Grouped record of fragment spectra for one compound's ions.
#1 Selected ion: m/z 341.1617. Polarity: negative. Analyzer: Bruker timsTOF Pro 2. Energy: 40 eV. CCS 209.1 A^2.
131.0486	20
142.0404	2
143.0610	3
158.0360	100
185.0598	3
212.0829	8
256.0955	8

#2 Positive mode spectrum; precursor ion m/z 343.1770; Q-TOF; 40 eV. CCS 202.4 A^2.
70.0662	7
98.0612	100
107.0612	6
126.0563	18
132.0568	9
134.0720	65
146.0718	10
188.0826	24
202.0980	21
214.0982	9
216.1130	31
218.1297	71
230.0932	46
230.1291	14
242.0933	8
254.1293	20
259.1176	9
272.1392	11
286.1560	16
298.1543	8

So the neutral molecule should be 342.1690 from 341.1617 as [M-H]-, 342.1697 from 343.1770 as [M+H]+.
Neutral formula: C18H22N4O3
Assigned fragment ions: from the [M-H]- precursor, 212.0829 C12H10N3O-; 158.0360 C8H4N3O-; 143.0610 C9H7N2-; 131.0486 C9H7O-
Proposed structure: C1CC(=O)NCC1C(=O)Nc1ccc(-c2noc(C(C)(C)C)n2)cc1
